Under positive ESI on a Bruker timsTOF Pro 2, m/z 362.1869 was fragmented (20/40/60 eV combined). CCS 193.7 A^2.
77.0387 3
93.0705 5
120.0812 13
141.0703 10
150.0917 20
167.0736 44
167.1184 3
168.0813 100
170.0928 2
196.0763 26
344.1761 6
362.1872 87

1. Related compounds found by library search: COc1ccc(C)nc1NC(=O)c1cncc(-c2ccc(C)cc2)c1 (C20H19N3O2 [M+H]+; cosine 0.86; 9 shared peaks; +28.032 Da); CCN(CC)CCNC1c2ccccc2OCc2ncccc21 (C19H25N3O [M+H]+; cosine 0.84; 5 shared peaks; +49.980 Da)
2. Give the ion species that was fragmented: [M+H]+
3. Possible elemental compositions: C11H28FN5O5S (+0.3 ppm), C9H22F3N9O3 (-0.4 ppm), C22H23N3O2 (+1.7 ppm), C12H21F2N9O2 (+2.8 ppm), C12H30ClFN5O2P (-3.7 ppm); 58 CHNOPSFCl formulas within 10 ppm
4. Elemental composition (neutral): C22H23N3O2
5. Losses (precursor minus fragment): H2O (water) to 344.1761
6. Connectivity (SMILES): COc1c(C)cnc(CNC(=O)c2c3c(nc4ccccc24)CCC3)c1C
